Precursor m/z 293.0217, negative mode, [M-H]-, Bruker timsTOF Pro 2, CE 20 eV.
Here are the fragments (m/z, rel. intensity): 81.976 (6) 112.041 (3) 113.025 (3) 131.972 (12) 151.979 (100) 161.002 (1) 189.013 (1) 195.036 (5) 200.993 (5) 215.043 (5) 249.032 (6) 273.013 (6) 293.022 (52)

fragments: 249.032 C9H8F3N2OS-; 151.979 C4HF3NS-; 131.972 C4F2NS-
neutral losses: CO2 (carbon dioxide) to 249.032
formula: C10H9F3N2O3S
rdbe: 6
smiles: C(F)(F)(F)c1csc(CNC(=O)C2CC2C(=O)O)n1
